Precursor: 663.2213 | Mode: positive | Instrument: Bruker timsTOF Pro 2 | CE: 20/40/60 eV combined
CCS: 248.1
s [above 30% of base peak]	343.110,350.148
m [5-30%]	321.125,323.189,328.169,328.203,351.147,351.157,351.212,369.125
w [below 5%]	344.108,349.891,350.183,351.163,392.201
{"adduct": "[2M+Na]+", "formula": "C16H17FN2O4"}
